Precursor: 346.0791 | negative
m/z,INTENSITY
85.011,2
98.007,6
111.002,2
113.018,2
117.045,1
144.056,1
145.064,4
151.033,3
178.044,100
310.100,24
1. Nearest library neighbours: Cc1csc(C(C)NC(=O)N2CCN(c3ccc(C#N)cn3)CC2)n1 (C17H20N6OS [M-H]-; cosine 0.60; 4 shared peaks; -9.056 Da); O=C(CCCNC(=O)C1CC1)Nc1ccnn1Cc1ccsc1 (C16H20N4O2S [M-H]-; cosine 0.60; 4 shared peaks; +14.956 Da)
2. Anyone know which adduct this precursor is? [M+Cl]-
3. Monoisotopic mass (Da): 311.1092
4. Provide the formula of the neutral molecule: C17H17N3OS
5. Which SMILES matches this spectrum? C(Cc1ccccc1)C(=O)Nc1cc(-c2ccn[nH]2)sc1C
6. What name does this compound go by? N-[2-METHYL-5-(1H-PYRAZOL-5-YL)THIOPHEN-3-YL]-3-PHENYLPROPANAMIDE
7. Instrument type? Orbitrap ID-X, MSn scans merged into one pseudo-MS2
8. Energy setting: stepped or merged NCE 15/20/40/60
